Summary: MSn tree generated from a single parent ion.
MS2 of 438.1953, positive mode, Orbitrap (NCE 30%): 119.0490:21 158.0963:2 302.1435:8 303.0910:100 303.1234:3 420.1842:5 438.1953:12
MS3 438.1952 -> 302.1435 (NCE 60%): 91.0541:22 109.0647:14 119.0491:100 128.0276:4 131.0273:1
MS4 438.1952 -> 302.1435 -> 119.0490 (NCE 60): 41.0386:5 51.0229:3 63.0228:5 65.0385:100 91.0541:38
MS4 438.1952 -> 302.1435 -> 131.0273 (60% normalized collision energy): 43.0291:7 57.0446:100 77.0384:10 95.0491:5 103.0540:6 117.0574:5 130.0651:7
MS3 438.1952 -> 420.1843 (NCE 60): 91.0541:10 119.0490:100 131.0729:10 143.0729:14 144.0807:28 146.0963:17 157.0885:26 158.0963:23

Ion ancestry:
C23H28N5O2S+ -(C8H8O2)-> C15H20N5S+
C23H28N5O2S+ -(H2O)-> C23H26N5OS+
Name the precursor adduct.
[M+H]+
What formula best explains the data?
C23H27N5O2S
Q: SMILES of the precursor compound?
c1(C(=O)NCc2nnc(SCC(=O)Nc3c(C)cccc3CC)n2C)cccc(C)c1
